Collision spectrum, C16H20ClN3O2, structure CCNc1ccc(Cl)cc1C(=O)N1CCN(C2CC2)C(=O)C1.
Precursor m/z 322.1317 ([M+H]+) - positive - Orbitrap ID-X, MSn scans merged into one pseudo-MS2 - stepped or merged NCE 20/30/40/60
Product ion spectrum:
[
51.0229;3,
75.0229;4,
91.0542;2,
95.0491;4,
102.0463;6,
118.0651;2,
119.0491;3,
119.0729;2,
128.0494;15,
129.0447;4,
129.0572;23,
140.0261;6,
146.0600;4,
164.0261;100,
182.0365;86
]
